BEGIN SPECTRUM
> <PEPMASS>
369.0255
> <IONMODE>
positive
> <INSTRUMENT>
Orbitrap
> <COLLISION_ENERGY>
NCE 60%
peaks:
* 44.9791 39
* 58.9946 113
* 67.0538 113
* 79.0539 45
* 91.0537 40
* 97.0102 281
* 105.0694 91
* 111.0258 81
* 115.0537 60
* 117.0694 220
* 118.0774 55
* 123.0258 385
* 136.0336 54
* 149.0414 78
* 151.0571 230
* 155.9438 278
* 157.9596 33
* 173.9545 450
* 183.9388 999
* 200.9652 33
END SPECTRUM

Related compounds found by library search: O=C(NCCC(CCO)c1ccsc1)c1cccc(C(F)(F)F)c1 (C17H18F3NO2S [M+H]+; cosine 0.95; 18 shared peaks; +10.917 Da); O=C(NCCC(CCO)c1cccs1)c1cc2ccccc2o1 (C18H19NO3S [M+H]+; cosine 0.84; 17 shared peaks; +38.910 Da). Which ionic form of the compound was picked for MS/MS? [M+H]+. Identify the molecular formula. C15H17BrN2O2S. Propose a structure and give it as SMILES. O=C(NCCC(CCO)c1cccs1)c1cncc(Br)c1.
